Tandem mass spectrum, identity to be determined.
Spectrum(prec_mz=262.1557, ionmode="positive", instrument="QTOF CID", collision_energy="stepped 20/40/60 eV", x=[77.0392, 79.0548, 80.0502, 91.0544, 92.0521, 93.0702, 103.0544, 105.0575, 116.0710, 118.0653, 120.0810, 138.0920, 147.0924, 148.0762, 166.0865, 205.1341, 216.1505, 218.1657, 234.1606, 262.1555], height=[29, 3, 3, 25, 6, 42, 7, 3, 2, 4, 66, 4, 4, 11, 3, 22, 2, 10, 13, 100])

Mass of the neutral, [M+H]+ basis: 262.1557 - 1.0073 = 261.1484 Da
Mass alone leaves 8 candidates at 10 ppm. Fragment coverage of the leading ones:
C14H19N3O2 +2.7 ppm, 83%
C12H24NO3P -3.7 ppm, 31%
C7H16FN9O +8.6 ppm, 71%
Since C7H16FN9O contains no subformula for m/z 218.1657, and C14H19N3O2 yields C13H20N3+, the latter is preferred.
In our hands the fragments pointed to C14H19N3O2: +2.7 ppm, RDBE 7.
Fragment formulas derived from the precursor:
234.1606 C13H20N3O+, loss of carbon monoxide (CO)
205.1341 C12H17N2O+, loss of C2H3NO
148.0762 C9H10NO+, loss of C5H10N2O
120.0810 C8H10N+, loss of C6H10N2O2
91.0544 C7H7+, loss of C7H13N3O2
This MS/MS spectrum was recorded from CC1CN(C(=O)c2cccc(C(C)C)n2)CC(=O)N1, which has the formula C14H19N3O2.
